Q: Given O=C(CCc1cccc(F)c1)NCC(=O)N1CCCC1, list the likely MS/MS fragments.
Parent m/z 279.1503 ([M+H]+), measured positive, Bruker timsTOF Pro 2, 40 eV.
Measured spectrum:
+++ [over 30%]: m/z 72.0807 [C4H10N+], 123.0606 [C8H8F+], 129.1027 [C6H13N2O+], 103.0542 [C8H7+]
++ [5 to 30%]: m/z 84.0805 [C5H10N+], 151.0558 [C9H8FO+], 77.0388 [C6H5+], 109.0451 [C7H6F+], 112.0750 [C6H10NO+]
Collision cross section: 158.9
